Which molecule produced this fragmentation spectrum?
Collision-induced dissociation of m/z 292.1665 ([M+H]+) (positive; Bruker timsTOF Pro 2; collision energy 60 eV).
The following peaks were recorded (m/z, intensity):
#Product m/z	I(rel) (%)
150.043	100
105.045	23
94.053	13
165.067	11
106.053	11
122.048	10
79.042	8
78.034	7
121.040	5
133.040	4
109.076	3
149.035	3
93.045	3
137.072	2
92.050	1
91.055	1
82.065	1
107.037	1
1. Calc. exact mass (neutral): 291.1583
2. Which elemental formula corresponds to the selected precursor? C15H22N3O3+
3. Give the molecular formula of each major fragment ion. 165.067 C8H9N2O2+, 150.043 C7H6N2O2+, 106.053 C6H6N2+, 105.045 C6H5N2+, 94.053 C5H6N2+
4. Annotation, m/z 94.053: C5H6N2+
5. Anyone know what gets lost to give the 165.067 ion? C7H13NO
6. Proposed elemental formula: C15H21N3O3
7. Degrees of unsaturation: 7
8. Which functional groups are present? methoxy; urea; pyridine; pyrrolidine
9. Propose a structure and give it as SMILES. COc1ncc(C)cc1NC(=O)N1CCC2(CCOC2)C1
10. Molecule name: N-(2-methoxy-5-methylpyridin-3-yl)-2-oxa-7-azaspiro[4.4]nonane-7-carboxamide
